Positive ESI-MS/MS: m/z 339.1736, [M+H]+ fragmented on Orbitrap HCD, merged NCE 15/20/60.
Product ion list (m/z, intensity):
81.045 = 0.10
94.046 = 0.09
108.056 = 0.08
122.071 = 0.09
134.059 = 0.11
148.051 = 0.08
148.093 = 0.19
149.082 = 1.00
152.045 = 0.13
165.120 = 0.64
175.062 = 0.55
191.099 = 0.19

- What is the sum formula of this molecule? C15H20F2N6O
- In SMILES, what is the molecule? Cc1cc2nccc(NC(=O)NC3CCN(CC(F)F)CC3)n2n1
- Best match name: 1-[1-(2,2-difluoroethyl)piperidin-4-yl]-3-{2-methylpyrazolo[1,5-a]pyrimidin-7-yl}urea
